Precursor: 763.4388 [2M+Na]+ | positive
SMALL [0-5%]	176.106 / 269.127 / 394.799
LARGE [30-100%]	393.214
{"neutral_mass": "370.2256", "formula": "C22H30N2O3", "fragments": "176.106 C11H14NO+", "smiles": "O1CCC(CNC(=O)N2CC3(CCCO3)C2C2CC2)(c2ccccc2)CC1", "instrument": "Bruker timsTOF Pro 2", "collision_energy": "60 eV", "ccs": "280.4"}
